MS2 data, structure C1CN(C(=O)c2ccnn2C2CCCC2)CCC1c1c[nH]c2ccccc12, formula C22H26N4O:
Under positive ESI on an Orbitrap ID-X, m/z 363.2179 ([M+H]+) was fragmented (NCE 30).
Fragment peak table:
80.0495 [55] / 82.0651 [26] / 84.0808 [255]
95.0241 [167] / 112.0505 [26] / 124.0506 [278]
163.0868 [115] / 178.0977 [339] / 195.0918 [29]
199.1230 [24] / 201.1388 [126] / 212.0820 [26]
277.1453 [104] / 295.1558 [999]
